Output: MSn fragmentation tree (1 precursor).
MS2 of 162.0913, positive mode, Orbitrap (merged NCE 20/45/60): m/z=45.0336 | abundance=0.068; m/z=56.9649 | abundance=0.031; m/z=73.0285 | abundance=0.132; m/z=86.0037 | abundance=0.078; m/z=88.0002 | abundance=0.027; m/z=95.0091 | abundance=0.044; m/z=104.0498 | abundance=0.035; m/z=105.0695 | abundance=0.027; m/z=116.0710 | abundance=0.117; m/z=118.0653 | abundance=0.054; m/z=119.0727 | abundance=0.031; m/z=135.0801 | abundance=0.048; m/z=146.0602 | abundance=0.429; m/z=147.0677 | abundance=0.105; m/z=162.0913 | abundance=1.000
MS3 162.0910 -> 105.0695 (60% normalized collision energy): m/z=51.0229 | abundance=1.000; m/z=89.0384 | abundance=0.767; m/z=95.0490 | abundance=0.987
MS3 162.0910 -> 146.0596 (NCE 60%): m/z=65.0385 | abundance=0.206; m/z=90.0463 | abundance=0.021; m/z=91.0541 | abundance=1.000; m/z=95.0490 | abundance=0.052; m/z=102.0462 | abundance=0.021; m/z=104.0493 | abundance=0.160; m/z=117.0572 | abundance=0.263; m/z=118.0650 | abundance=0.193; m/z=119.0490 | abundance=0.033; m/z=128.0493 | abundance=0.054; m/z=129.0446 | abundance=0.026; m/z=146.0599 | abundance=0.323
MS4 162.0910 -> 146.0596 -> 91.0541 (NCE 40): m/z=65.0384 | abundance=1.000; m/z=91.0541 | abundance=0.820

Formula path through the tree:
C10H12NO+ -(C2H3NO)-> C8H9+
C10H12NO+ -(CH4)-> C9H8NO+ -(C2HNO)-> C7H7+
- Precursor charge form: [M+H-2H2O]+
- Predicted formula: C10H15NO3
- Give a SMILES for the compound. O=C(O)C1CC(=O)N(C2CCCC2)C1
